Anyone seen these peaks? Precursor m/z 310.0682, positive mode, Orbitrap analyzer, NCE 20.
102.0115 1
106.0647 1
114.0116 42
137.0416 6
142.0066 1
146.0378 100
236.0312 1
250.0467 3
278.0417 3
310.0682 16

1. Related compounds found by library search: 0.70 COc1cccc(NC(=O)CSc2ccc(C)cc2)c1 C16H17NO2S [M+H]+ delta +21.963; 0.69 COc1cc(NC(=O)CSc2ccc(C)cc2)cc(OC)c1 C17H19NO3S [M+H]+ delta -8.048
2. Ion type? [M+H]+
3. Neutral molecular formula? C13H15N3O2S2
4. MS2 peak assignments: 146.0378 C4H8N3OS+, 137.0416 C8H9S+, 114.0116 C3H4N3S+
5. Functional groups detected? amide, methoxy, thioether, benzene ring
6. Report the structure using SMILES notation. COCc1nnc(NC(=O)CSc2ccc(C)cc2)s1
